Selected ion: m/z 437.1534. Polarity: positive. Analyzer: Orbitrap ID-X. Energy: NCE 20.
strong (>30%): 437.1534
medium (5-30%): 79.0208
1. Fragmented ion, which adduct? [M+H]+
2. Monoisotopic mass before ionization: 436.1457
3. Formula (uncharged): C24H24N2O4S
4. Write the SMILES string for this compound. CCc1c2c(nc3sc(C(=O)c4ccc5c(c4)OCCO5)c(N)c13)CC(C)(C)CC2=O
